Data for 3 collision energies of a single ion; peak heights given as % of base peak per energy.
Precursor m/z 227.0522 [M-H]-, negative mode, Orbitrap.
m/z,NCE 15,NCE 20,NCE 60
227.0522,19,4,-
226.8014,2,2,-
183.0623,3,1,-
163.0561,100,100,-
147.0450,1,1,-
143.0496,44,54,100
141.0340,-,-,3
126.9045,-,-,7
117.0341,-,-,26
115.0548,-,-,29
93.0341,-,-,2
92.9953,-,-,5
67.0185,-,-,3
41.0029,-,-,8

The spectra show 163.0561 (C10H8FO-) as the strongest signal at low energy, with 143.0496 (C10H7O-) taking its place at high energy.
{"fragments": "163.0561 C10H8FO-, 143.0496 C10H7O-, 117.0341 C8H5O-, 115.0548 C9H7-", "formula": "C11H10F2O3", "smiles": "O=C(O)C1Cc2ccccc2OC1C(F)F"}
